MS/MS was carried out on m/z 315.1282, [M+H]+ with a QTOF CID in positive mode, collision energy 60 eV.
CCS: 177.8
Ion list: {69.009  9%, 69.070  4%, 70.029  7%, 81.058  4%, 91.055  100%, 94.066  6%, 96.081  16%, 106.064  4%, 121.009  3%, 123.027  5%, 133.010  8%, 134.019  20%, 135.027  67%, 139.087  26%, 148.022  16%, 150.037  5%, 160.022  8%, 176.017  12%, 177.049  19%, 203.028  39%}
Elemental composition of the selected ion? C16H19N4OS+
Annotation, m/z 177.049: C9H9N2S+
Which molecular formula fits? C16H18N4OS
Sum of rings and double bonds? 10
What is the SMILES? O=C(NCCN1CC=CC1)Nc1ncc(-c2ccccc2)s1
